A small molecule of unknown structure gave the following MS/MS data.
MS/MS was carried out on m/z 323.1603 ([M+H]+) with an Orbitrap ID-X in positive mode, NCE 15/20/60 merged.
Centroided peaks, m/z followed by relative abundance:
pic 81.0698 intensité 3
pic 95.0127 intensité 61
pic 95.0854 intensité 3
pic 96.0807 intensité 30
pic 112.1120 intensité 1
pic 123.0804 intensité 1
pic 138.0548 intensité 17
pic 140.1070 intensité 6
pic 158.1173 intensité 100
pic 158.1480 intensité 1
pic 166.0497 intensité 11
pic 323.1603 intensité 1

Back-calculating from [M+H]+, 323.1603 - 1.0073 yields a neutral mass of 322.1530 Da.
There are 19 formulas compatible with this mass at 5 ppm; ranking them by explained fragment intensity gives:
C16H22N2O5 +0.5 ppm, 100%
C14H24F2N2O2S +1.1 ppm, 100%
C9H22N8O3S -1.7 ppm, 95%
C10H23N6O4P +3.7 ppm, 95%
Parsimony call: C16H22N2O5 (+0.5 ppm, RDBE 7) beats C14H24F2N2O2S, which covers the fragments equally but needs more heteroatom kinds.
Proposed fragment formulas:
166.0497 C8H8NO3+, loss of C8H15NO2
158.1173 C8H16NO2+, loss of C8H7NO3
140.1070 C8H14NO+, loss of C8H9NO4
138.0548 C7H8NO2+, loss of C9H15NO3
96.0807 C6H10N+, loss of C10H13NO5
95.0127 C5H3O2+, loss of C11H20N2O3
Give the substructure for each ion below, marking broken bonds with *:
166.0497 *C(=O)C(C)NC(=O)c1ccco1
158.1173 *N1CCCC(CCC(=O)O)C1
138.0548 *C(C)NC(=O)c1ccco1
96.0807 *CC1CCCN(*)C1
What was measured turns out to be CC(NC(=O)c1ccco1)C(=O)N1CCCC(CCC(=O)O)C1, i.e. C16H22N2O5.
